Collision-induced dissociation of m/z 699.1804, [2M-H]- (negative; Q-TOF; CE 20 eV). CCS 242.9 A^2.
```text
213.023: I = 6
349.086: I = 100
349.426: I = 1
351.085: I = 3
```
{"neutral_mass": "350.0936", "formula": "C16H18N2O5S", "fragments": "349.086 C16H17N2O5S-; 213.023 C9H9O4S-", "groups": "carboxylic acid, sulfonamide, benzene ring", "smiles": "Cc1cc(C)c(S(=O)(=O)Nc2c(C)noc2C2CC2)cc1C(=O)O", "name": "5-[(5-cyclopropyl-3-methyl-1,2-oxazol-4-yl)sulfamoyl]-2,4-dimethylbenzoic acid"}
